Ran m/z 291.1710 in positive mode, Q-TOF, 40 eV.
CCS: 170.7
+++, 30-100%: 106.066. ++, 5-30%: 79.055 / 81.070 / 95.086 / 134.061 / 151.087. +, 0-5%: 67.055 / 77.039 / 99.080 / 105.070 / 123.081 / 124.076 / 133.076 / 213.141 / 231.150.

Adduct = [M+H]+
Candidate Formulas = C16H22N2O3 (+2.3 ppm), C14H27O4P (-3.4 ppm), C13H26N2O3S (-9.3 ppm); 14 CHNOPSFCl formulas within 10 ppm
Formula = C16H22N2O3
Precursor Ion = C16H23N2O3+
Smiles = CCc1ccnc(C(=O)NC2(CC(=O)O)CCCCC2)c1
